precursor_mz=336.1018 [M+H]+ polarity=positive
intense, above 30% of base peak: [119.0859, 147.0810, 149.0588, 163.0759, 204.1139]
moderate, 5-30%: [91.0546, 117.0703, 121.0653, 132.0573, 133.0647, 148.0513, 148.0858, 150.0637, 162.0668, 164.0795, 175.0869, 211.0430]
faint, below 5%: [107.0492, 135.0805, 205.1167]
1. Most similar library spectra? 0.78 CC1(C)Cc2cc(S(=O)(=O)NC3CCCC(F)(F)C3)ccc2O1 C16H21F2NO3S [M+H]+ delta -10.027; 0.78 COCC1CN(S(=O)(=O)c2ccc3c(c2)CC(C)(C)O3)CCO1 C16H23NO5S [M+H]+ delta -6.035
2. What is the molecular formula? C15H17N3O4S
3. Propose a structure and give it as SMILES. CC1(C)Cc2cc(S(=O)(=O)Nc3noc(C4CC4)n3)ccc2O1
4. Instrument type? Bruker timsTOF Pro 2
5. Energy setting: 40 eV
6. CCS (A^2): 183.1
